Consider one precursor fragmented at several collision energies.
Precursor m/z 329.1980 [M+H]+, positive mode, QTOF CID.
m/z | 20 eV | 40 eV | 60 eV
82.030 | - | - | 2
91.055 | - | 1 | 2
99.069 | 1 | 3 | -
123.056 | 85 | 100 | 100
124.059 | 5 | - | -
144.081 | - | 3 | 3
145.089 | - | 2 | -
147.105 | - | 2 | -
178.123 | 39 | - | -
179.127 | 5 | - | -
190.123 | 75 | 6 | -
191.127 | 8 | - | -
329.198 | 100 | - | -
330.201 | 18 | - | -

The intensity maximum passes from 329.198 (C18H25N4O2+) at low energy to 123.056 (C6H7N2O+) at high energy.
Fragments: 190.123 C12H16NO+; 178.123 C11H16NO+; 123.056 C6H7N2O+
Formula: C18H24N4O2
Name: 1,3-dimethyl-N-{[(2S,3S)-4-methyl-3-phenylmorpholin-2-yl]methyl}-1H-pyrazole-4-carboxamide
Smiles: n1c(C)c(C(=O)NCC2OCCN(C)C2c2ccccc2)cn1C
